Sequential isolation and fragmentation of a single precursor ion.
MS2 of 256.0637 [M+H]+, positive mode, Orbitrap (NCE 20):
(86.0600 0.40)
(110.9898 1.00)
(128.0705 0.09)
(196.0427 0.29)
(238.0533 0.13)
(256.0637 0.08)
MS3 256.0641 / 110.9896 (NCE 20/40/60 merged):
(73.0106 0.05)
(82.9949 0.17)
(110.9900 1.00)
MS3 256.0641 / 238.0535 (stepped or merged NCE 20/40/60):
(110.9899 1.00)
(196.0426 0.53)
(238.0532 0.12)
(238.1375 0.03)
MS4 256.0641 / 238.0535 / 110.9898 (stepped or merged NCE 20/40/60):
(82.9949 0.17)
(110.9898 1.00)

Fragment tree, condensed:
C11H14NO4S+, minus C6H11NO3 gives C5H3OS+
C11H14NO4S+, minus H2O gives C11H12NO3S+, minus C6H9NO2 gives C5H3OS+
Formula	C11H13NO4S
Smiles	O=C(O)CC1COCCN1C(=O)c1ccsc1
